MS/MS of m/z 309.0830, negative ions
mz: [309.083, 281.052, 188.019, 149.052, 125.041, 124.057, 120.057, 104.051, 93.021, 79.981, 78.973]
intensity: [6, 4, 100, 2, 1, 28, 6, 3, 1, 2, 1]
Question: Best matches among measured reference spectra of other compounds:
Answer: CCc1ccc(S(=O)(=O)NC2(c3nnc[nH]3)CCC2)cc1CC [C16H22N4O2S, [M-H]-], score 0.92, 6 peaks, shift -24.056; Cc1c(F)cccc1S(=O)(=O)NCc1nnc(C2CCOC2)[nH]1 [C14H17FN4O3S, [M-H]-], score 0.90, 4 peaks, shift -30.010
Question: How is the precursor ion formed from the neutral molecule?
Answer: [M-H]-
Question: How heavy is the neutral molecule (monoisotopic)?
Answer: 310.0900
Question: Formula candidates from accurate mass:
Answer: C13H15FN4O2S (+1.0 ppm), C16H20ClO2P (+4.3 ppm), C7H18Cl2F2N6O (+5.0 ppm), C14H24Cl2OS (-7.1 ppm); 59 CHNOPSFCl formulas within 10 ppm
Question: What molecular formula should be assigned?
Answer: C13H15FN4O2S
Question: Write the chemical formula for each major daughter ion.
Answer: 281.052 C11H10FN4O2S-, 188.019 C7H7FNO2S-, 120.057 C6H6N3-
Question: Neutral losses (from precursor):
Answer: C2H4 (ethylene) to 281.052
Question: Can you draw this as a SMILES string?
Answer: Cc1cc(F)cc(S(=O)(=O)NC2(c3nnc[nH]3)CCC2)c1
Question: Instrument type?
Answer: Bruker timsTOF Pro 2
Question: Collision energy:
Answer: stepped 20/40/60 eV
Question: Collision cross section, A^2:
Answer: 165.8
